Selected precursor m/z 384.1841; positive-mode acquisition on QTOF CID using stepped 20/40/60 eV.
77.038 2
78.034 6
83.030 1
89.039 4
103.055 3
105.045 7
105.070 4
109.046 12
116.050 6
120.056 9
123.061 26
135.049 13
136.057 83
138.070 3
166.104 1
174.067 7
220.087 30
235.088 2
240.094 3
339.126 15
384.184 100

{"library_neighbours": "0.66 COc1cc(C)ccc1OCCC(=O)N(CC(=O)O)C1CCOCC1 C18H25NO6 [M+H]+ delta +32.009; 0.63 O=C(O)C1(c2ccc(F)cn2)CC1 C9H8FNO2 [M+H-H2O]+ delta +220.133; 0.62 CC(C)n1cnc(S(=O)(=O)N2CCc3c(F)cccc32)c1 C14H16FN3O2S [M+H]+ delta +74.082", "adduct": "[M+H]+", "candidate_formulas": "C19H27ClFN3O2 (-2.0 ppm), C16H30FNO6S (-2.5 ppm), C20H22FN5O2 (+2.8 ppm), C20H27F2NO2S (+9.8 ppm); 64 CHNOPSFCl formulas within 10 ppm", "formula": "C20H22FN5O2", "fragments": "339.126 C18H16FN4O2+, 136.057 C8H7FN+, 135.049 C8H6FN+, 123.061 C8H8F+, 109.046 C7H6F+, 105.070 C8H9+, 89.039 C7H5+, 78.034 C5H4N+", "diagnostic_ions": "109.046 = fluorobenzyl", "rdbe": "12", "smiles": "C(NC(=O)CCc1nc(-c2ccccn2)no1)c1ccc(F)c(CN(C)C)c1"}
